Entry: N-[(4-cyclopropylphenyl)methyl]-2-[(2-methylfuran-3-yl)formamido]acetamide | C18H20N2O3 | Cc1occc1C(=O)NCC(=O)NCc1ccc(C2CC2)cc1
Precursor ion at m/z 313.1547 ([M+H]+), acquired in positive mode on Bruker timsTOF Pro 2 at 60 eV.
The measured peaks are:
- major (above 30% of base peak): 91.0545 109.0287 116.0622
- moderate (5-30%): 115.0546 128.0623 129.0701 131.0858
- minor (below 5%): 103.0547
Ion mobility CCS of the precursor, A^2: 250.7
